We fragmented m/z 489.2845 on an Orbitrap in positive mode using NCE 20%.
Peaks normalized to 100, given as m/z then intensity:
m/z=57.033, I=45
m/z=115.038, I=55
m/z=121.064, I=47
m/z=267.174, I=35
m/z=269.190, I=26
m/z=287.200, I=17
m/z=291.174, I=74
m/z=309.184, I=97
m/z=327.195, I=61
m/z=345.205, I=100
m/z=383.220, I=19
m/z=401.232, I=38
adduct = [M+H]+
neutral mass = 488.2774
precursor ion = C28H41O7+
fragments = 345.205 C21H29O4+; 309.184 C21H25O2+; 291.174 C21H23O+
formula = C28H40O7
groups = ester, ketone, alcohol, steroid-type tetracycle
smiles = CCCC(=O)OC1(C(=O)COC(=O)CC)CCC2C3CCC4=CC(=O)CCC4(C)C3C(O)CC21C
name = Hydrocortisone buteprate
